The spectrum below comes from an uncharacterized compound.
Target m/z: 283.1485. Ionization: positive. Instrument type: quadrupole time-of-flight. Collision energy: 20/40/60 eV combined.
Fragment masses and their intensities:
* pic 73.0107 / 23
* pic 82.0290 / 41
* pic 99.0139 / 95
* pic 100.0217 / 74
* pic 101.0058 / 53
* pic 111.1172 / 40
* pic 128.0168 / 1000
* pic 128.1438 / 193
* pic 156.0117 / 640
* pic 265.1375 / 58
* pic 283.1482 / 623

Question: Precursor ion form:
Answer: [M+H]+
Question: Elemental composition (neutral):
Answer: C14H22N2O2S
Question: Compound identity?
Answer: N-(2-cyclohexylethyl)-2-{[(1,2-oxazol-3-yl)methyl]sulfanyl}acetamide
Question: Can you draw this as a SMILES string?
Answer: O=C(CSCc1ccon1)NCCC1CCCCC1
